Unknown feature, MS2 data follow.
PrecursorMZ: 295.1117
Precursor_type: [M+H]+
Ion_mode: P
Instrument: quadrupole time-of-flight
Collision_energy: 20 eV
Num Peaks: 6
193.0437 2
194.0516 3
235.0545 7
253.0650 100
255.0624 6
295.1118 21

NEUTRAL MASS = 294.1038
PRECURSOR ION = C14H19N2O3S+
FRAGMENTS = 253.0650 C11H13N2O3S+; 235.0545 C11H11N2O2S+; 194.0516 C9H10N2OS+
NEUTRAL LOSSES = C3H6 (propene) to 253.0650
FORMULA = C14H18N2O3S
RDBE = 7
SMILES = CCOc1ccc2nc(SCC(=O)OC(C)C)[nH]c2c1
